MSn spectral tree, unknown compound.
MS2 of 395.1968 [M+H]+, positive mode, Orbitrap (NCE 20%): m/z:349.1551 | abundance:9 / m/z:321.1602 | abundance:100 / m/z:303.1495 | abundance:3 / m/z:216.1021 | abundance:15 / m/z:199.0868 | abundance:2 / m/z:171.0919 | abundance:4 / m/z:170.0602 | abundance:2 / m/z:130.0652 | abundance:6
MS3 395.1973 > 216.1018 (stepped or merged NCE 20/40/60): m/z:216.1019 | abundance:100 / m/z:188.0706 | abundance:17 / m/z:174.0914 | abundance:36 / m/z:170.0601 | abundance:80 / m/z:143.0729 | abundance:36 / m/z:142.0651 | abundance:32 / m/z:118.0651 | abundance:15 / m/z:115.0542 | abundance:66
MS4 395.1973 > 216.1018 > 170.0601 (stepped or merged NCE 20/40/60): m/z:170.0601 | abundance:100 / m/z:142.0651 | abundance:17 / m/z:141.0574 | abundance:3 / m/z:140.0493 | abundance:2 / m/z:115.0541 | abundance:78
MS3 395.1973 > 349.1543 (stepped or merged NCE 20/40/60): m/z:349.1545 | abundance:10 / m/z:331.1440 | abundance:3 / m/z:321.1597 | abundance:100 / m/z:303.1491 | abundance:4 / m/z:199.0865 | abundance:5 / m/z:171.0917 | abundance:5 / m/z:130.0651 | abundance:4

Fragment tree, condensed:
C23H27N2O4+ -(C10H13NO2)-> C13H14NO2+ -(C2H6O)-> C11H8NO+
C23H27N2O4+ -(C2H6O)-> C21H21N2O3+
Question: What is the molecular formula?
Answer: C23H26N2O4
Question: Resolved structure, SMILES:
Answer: O(CC)C(=O)C(Cc1c[nH]c2ccccc12)NC(=O)COc1ccc(CC)cc1
